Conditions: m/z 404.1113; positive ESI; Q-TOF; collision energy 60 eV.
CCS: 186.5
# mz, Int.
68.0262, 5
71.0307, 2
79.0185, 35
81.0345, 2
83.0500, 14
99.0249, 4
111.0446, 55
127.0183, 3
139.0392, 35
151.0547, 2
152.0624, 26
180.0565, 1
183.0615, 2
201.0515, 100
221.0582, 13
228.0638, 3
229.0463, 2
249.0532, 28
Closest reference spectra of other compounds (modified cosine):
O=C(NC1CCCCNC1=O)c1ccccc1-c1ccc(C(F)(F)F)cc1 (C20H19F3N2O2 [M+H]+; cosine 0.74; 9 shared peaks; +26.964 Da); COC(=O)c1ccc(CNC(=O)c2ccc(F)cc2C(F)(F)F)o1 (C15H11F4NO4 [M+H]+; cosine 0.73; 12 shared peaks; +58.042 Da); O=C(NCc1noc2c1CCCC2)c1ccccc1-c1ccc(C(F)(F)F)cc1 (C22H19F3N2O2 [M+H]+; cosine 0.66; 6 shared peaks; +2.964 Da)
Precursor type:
[M+H]+
Based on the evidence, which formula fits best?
C21H16F3NO4
Product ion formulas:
249.0532 C14H8F3O+; 201.0515 C13H7F2+; 152.0624 C12H8+; 139.0392 C7H7O3+; 83.0500 C5H7O+
Canonical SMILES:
COC(=O)c1ccc(CNC(=O)c2ccccc2-c2ccc(C(F)(F)F)cc2)o1
